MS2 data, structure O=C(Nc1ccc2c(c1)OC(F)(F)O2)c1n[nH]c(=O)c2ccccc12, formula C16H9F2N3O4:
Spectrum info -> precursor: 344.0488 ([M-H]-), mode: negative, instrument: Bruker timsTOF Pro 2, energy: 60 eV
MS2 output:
>30%	145.0410
5-30%	127.0315; 117.0461; 102.0357
<5%	117.0344
